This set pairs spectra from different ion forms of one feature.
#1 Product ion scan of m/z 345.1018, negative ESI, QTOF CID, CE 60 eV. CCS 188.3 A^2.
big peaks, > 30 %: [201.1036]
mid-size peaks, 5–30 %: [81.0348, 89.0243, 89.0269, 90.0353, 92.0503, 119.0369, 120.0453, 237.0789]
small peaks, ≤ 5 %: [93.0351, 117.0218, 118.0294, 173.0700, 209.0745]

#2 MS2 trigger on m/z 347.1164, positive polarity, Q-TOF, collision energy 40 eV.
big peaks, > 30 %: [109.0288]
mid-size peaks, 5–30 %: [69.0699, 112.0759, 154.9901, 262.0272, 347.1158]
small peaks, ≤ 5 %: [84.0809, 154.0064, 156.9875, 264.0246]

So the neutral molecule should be 346.1091 from 345.1018 as [M-H]-, 346.1091 from 347.1164 as [M+H]+.
{"formula": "C18H19ClN2O3", "fragments": "from the [M-H]- precursor, 201.1036 C12H13N2O-, 92.0503 C6H6N-, 90.0353 C6H4N-, 89.0269 C6H3N-, 81.0348 C5H5O-", "smiles": "Cc1occc1C(=O)Nc1ccc(C(=O)N2CCCCC2)c(Cl)c1"}
